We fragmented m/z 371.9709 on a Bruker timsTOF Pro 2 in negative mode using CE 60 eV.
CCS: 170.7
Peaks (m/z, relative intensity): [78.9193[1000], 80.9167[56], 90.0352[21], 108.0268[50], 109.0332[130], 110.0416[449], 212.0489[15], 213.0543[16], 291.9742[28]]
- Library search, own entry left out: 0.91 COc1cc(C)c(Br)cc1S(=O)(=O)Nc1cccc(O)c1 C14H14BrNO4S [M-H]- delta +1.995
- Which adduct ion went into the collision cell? [M-H]-
- Neutral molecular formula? C14H13BrFNO3S
- Determine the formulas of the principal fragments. 110.0416 C6H5FN-, 108.0268 C6H3FN-, 78.9193 Br-
- Write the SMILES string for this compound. COc1cc(C)c(Br)cc1S(=O)(=O)Nc1ccc(F)cc1
